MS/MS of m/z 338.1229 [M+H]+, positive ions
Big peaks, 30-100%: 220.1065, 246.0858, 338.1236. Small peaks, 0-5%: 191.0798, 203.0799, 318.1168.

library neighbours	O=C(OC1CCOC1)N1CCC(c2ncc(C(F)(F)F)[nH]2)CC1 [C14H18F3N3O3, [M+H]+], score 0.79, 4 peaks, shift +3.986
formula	C15H14F3N5O
fragments	246.0858 C10H11F3N3O+; 220.1065 C9H13F3N3+
rdbe	10
smiles	N#Cc1c[nH]c(C(=O)N2CCCC(c3ncc(C(F)(F)F)[nH]3)C2)c1
name	5-{3-[5-(trifluoromethyl)-1H-imidazol-2-yl]piperidine-1-carbonyl}-1H-pyrrole-3-carbonitrile
instrument	Bruker timsTOF Pro 2
collision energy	20 eV
ccs	178.8
